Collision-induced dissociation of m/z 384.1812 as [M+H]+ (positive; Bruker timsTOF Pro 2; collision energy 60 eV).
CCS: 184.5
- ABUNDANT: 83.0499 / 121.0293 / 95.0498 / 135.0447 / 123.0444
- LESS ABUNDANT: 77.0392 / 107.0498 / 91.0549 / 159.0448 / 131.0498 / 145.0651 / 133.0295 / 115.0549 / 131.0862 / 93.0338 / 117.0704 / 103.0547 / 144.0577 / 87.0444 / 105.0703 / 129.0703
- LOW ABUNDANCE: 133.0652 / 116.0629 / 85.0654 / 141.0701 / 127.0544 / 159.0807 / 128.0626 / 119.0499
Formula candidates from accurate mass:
C23H29NS2 (-0.6 ppm), C17H28F3NO3S (-0.7 ppm), C22H25NO5 (+1.7 ppm), C11H24F2N9O2P (-5.1 ppm); 69 CHNOPSFCl formulas within 10 ppm
Which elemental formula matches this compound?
C22H25NO5
Diagnostic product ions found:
77.0392 = phenyl
Structure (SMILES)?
CN(CC1COc2ccccc2O1)C(=O)c1ccccc1OCC1CCCO1
